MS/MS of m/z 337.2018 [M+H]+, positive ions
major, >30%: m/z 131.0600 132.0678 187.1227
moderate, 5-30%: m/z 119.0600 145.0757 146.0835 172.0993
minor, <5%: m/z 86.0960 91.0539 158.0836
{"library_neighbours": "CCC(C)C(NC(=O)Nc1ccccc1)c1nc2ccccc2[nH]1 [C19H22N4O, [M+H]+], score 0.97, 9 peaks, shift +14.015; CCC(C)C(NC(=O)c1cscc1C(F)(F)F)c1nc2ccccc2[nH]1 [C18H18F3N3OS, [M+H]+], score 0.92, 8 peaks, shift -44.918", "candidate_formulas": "C20H24N4O (-1.5 ppm), C12H26ClFN8 (-2.3 ppm), C17H33FOS2 (-3.5 ppm), C17H25FN4O2 (-4.9 ppm); 13 CHNOPSFCl formulas within 5 ppm", "formula": "C20H24N4O", "fragments": "187.1227 C12H15N2+; 132.0678 C8H8N2+; 131.0600 C8H7N2+", "groups": "urea; benzene ring; imidazole", "smiles": "c12ccccc1[nH]c(C(NC(=O)NCc1ccccc1)C(C)CC)n2", "instrument": "Orbitrap ID-X", "collision_energy": "NCE 60"}
